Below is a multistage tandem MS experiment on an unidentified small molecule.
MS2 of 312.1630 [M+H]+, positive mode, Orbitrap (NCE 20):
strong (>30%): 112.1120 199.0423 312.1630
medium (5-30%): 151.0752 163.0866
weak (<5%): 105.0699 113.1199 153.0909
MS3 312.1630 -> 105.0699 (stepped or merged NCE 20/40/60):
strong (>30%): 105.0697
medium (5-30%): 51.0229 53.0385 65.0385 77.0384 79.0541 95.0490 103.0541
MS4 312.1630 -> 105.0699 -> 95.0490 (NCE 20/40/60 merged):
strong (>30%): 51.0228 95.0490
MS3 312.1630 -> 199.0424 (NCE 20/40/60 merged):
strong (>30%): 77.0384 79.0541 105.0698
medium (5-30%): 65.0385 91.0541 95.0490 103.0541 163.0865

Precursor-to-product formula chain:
C16H26NO3S+ -(C8H17NO3S)-> C8H9+
C16H26NO3S+ -(C7H15N)-> C9H11O3S+
{"formula": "C16H25NO3S", "smiles": "COc1c(C)cc(S(=O)(=O)N2CC(C)CC(C)C2)cc1C", "name": "1-[(4-methoxy-3,5-dimethylphenyl)sulfonyl]-3,5-dimethylpiperidine"}
